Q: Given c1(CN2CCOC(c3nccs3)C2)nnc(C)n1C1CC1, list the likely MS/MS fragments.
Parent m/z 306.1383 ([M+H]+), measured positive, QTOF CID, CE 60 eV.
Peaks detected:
84.0452|87 (C4H6NO+);86.0068|81 (C3H4NS+);98.0062|78 (C4H4NS+);98.0605|715 (C5H8NO+);100.0220|136 (C4H6NS+);110.0063|61 (C5H4NS+);112.0219|999 (C5H6NS+);124.0219|76 (C6H6NS+);153.0487|46 (C7H9N2S+);183.0591|37 (C8H11N2OS+)
CCS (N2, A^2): 166.9
